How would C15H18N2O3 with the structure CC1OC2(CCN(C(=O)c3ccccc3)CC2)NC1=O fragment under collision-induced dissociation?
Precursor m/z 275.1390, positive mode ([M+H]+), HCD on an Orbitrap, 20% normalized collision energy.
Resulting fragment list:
mz[70.0650]=8
mz[72.0443]=9
mz[82.0650]=100
mz[83.0490]=6
mz[105.0334]=38
mz[122.0600]=3
mz[142.0862]=15
mz[154.0861]=46
mz[186.0913]=5
mz[203.1178]=4
mz[204.1018]=7
mz[275.1389]=16
